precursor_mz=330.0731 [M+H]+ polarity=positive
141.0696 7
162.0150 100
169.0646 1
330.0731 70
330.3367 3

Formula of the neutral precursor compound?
C16H15N3OS2
What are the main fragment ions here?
162.0150 C4H8N3S2+, 141.0696 C11H9+
What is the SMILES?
CCSc1nnc(NC(=O)Cc2cccc3ccccc23)s1
Instrument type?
Orbitrap ID-X
CE:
20% (normalized)
